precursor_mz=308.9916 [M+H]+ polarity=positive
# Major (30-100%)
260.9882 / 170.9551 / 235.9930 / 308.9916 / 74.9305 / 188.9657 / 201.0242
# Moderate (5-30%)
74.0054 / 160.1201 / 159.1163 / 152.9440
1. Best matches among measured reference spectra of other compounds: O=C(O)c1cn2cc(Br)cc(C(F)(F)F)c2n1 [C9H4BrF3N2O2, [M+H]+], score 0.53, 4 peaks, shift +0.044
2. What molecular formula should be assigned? C13H9ClN2OS2
3. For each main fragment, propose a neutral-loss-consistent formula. 260.9882 C12H6ClN2OS+
4. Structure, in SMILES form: CSc1nc2scc(-c3ccc(Cl)cc3)c2c(=O)[nH]1
5. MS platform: Orbitrap ID-X
6. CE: 45% (normalized)
